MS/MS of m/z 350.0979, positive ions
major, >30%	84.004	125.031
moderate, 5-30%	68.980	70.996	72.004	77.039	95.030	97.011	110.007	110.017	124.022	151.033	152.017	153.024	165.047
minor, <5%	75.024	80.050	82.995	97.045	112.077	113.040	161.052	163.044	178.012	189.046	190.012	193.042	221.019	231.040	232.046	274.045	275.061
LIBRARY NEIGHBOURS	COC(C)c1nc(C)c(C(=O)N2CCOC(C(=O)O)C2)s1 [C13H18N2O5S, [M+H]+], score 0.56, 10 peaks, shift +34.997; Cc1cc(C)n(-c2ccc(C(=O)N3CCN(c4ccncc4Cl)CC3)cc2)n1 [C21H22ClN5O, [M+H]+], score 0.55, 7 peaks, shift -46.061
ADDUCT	[M+H]+
FORMULA	C16H16FN3O3S
GROUPS	methoxy; benzene ring; thiazole; aryl fluoride
SMILES	COc1cc(-c2noc(-c3sc(C(C)OC)nc3C)n2)ccc1F
NAME	3-(4-fluoro-3-methoxyphenyl)-5-[2-(1-methoxyethyl)-4-methyl-1,3-thiazol-5-yl]-1,2,4-oxadiazole
INSTRUMENT	Bruker timsTOF Pro 2
COLLISION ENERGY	60 eV
CCS	185.1
